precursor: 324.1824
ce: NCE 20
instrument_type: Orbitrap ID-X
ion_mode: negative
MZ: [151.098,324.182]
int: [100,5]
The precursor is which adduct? [M-H]-
Mass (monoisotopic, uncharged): 325.1903
Possible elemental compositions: C10H27N7O3S (+0.2 ppm), C18H23N5O (-1.8 ppm), C13H23F4N5 (+2.2 ppm), C17H27NO5 (+2.3 ppm); 10 CHNOPSFCl formulas within 5 ppm
Neutral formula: C18H23N5O
Can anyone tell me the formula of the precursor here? C18H22N5O-
Functional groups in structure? urea; benzene ring
Q: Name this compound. rac-1-[3-(dimethylamino)-6-methylpyridazin-4-yl]-3-[(1R,2S)-1-methyl-2,3-dihydro-1H-inden-2-yl]urea
Propose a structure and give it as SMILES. Cc1cc(NC(=O)NC2Cc3ccccc3C2C)c(N(C)C)nn1
